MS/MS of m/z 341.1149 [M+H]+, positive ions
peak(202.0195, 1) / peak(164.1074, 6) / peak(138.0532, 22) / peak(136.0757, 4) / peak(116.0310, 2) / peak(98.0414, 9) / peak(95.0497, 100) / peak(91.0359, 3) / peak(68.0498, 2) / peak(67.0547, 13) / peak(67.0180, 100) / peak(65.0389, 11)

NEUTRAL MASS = 340.1068
FORMULA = C13H19F3N2O3S
FRAGMENTS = 138.0532 C5H7F3N+, 67.0547 C5H7+, 67.0180 C4H3O+
SMILES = CN(C)S(=O)(=O)C1CN(C(=O)C=C2CCC2)CC1C(F)(F)F
INSTRUMENT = Bruker timsTOF Pro 2
COLLISION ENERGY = 60 eV
CCS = 170.9
